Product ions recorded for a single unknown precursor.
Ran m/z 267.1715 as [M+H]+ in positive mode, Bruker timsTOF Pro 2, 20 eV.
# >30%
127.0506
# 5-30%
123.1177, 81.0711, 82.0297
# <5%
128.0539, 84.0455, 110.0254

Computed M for [M+H]+: 267.1715 - 1.0073 = 266.1642
Considering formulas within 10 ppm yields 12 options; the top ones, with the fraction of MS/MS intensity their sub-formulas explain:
C12H27O4P -1.8 ppm, 75%
C7H22N8OS +1.9 ppm, 86%
C14H22N2O3 +4.4 ppm, 98%
C12H24F2N2S +5.2 ppm, 18%
C9H23ClN6O +7.7 ppm, 76%
The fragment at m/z 123.1177 argues against C7H22N8OS, since only C14H22N2O3 gives a fit, namely C9H15+.
Given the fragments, C14H22N2O3 is the most plausible formula (+4.4 ppm; RDBE 5).
What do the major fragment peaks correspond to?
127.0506 C5H7N2O2+, loss of C9H16O
123.1177 C9H15+, loss of C5H8N2O3
82.0297 C4H4NO+, loss of C10H19NO2
81.0711 C6H9+, loss of C8H14N2O3
Pieces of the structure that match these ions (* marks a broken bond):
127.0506 *NC(=O)c1cc(C)no1
123.1177 *CC(*)(C)C1CCCCC1
82.0297 *c1cc(C)no1
81.0711 *C1CCCCC1
Structure: Cc1cc(C(=O)NC(C)(CO)C2CCCCC2)on1 (C14H22N2O3).
